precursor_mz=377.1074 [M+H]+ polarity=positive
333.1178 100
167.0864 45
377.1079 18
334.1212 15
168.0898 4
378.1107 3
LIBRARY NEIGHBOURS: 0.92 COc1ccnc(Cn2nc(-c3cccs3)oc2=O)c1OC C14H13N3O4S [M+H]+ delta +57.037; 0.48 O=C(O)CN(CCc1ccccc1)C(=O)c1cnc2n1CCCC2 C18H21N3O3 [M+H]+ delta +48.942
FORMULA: C20H16N4O2S
RDBE: 15
SMILES: c1ccccc1C(OC(=O)c1sc(-c2nnc[nH]2)nc1C)c1ccccc1
INSTRUMENT: Bruker timsTOF Pro 2
COLLISION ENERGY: 20 eV
CCS: 196.0
